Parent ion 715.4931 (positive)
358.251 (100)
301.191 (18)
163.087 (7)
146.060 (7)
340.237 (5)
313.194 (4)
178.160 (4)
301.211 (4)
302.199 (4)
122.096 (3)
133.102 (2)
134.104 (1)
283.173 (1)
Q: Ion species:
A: [2M+H]+
Q: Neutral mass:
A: 357.2416
Q: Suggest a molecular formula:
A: C21H31N3O2
Q: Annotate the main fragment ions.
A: 358.251 C21H32N3O2+, 301.191 C18H25N2O2+, 163.087 C9H11N2O+
Q: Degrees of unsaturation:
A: 8
Q: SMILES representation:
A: CCN1CC2(CC(O)C(NC(=O)c3cccnc3C3CC3)C2)C1C(C)C
Q: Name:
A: 2-cyclopropyl-N-[(6R,7R)-2-ethyl-7-hydroxy-1-(propan-2-yl)-2-azaspiro[3.4]octan-6-yl]pyridine-3-carboxamide
Q: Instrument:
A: Bruker timsTOF Pro 2
Q: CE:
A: stepped 20/40/60 eV
Q: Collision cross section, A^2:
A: 273.5
